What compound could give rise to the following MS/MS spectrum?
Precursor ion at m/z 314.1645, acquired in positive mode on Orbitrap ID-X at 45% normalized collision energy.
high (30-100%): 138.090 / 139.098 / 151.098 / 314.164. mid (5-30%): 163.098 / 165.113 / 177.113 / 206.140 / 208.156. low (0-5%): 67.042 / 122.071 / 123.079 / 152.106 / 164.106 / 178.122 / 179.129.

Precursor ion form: [M+H]+
Neutral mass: 313.1572
Determine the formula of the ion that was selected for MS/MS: C13H24N5O2S+
Main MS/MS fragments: 151.098 C7H11N4+, 139.098 C6H11N4+, 138.090 C6H10N4+
Identify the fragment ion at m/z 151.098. C7H11N4+
Anyone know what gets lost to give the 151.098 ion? C6H13NO2S
So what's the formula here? C13H23N5O2S
Hydrogen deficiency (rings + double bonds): 5
Which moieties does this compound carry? sulfonamide, piperazine
Putative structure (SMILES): CCCS(=O)(=O)N1CCN(c2cc(N(C)C)cnn2)CC1
